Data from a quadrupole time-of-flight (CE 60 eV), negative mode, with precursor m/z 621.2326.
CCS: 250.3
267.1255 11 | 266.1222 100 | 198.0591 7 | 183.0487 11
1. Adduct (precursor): [2M-H]-
2. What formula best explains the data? C15H21NO4S
3. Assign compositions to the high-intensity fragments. 266.1222 C14H20NO2S-; 198.0591 C9H12NO2S-; 183.0487 C9H11O2S-
4. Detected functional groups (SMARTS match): carboxylic acid, sulfonamide, benzene ring, pyrrolidine
5. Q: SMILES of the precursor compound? CC(C)c1ccc(S(=O)(=O)N2CCCC2CC(=O)O)cc1
6. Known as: 2-{1-[4-(propan-2-yl)benzenesulfonyl]pyrrolidin-2-yl}acetic acid
